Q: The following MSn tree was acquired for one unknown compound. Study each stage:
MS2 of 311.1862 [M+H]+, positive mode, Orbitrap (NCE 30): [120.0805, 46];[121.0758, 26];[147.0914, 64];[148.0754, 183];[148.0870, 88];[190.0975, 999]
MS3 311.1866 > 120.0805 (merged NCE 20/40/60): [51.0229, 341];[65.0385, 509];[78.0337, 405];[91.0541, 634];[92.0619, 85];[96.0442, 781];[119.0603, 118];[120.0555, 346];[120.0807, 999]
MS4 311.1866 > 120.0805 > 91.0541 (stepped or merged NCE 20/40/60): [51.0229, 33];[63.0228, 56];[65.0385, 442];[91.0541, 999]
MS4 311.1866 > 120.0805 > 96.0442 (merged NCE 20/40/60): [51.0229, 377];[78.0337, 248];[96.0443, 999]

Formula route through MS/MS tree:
C18H23N4O+ -(C10H13N3O)-> C8H10N+ -(CH3N)-> C7H7+
FORMULA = C18H22N4O
SMILES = Cc1ccc(N(C)C(=O)N2CCN(c3ccccn3)CC2)cc1
